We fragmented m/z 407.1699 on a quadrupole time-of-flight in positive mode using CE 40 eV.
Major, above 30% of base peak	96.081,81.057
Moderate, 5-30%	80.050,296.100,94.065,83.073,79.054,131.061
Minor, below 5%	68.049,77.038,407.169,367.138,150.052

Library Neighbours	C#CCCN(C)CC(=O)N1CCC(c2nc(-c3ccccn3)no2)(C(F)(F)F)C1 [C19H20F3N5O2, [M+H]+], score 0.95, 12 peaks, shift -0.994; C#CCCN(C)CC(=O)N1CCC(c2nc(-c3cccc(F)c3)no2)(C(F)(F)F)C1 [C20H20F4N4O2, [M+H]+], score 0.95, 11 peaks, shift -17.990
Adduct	[M+H]+
Formula	C20H21F3N4O2
Precursor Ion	C20H22F3N4O2+
Smiles	C#CCCN(C)CC(=O)N1CCC(c2nc(-c3ccccc3)no2)(C(F)(F)F)C1
